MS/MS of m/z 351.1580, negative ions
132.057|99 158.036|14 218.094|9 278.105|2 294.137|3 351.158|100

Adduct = [M-H]-
Neutral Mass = 352.1648
Formula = C18H20N6O2
Fragments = 218.094 C11H12N3O2-, 158.036 C8H4N3O-, 132.057 C7H6N3-
Groups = amide; lactam; benzene ring; imidazole; pyrazole
Smiles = CN1C(=O)CCC(C(=O)Nc2nc3ccccc3[nH]2)C1c1ccnn1C
Instrument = Bruker timsTOF Pro 2
Collision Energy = 20/40/60 eV combined
Ccs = 187.4
